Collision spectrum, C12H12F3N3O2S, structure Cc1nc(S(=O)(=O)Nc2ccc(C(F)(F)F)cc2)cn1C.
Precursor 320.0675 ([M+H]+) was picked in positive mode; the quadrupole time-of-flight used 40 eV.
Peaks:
medium	161.020	142.047 [C7H6F2N+]	115.033 [C4H7N2S+]	97.076 [C5H9N2+]	74.006
tall	161.045	159.023 [C5H7N2O2S+]	95.061 [C5H7N2+]
Ion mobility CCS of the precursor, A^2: 168.8
